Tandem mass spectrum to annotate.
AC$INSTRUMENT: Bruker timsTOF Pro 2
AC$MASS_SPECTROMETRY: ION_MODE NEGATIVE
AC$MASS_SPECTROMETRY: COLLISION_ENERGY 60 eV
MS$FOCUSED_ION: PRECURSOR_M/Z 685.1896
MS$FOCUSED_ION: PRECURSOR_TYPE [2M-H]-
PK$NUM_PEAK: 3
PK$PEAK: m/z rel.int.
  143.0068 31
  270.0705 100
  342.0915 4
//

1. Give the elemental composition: C16H19ClFNO4
2. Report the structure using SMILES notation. Cc1cc(C(=O)N(CCC(=O)O)C2CCOCC2)c(Cl)cc1F
3. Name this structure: 3-[1-(2-chloro-4-fluoro-5-methylphenyl)-N-(oxan-4-yl)formamido]propanoic acid
